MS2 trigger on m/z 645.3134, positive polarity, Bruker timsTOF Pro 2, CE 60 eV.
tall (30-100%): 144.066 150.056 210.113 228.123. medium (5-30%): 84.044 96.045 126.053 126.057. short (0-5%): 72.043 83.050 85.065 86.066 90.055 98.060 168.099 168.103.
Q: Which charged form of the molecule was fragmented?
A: [2M+H]+
Q: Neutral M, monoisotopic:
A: 322.1529
Q: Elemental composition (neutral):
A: C16H22N2O5
Q: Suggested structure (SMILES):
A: O=C(O)CCN(C(=O)CCn1ccccc1=O)C1CCOCC1
